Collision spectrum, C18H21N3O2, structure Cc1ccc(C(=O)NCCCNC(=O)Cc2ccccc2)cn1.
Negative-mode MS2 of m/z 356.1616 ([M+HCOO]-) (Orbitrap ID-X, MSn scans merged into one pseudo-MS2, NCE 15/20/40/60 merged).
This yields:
41.9983 (39), 44.0140 (2), 44.9977 (31), 91.0553 (26), 92.0505 (72), 99.0564 (18), 117.0346 (3), 192.1141 (94), 310.1556 (100)
